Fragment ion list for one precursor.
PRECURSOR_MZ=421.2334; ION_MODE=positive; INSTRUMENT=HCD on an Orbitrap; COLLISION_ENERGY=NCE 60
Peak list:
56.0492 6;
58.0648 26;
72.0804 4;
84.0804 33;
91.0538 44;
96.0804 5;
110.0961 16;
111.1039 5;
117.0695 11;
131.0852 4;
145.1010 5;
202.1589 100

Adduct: [M+H]+
Formula: C23H28N6O2
Rdbe: 13
Smiles: Cc1cn2c3c(=O)[nH]c(=O)n(C)c3nc2n1CCN1CCC(Cc2ccccc2)CC1
